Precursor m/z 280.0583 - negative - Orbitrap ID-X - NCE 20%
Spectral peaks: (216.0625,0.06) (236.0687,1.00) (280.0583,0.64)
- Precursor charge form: [M-H]-
- Best-fit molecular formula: C14H10F3NO2
- Chemical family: Benzenoids > Benzene and substituted derivatives > Benzoic acids and derivatives
- Structure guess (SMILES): c1ccc(Nc2ccccc2C(=O)O)cc1C(F)(F)F
- Identify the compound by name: flufenamic acid
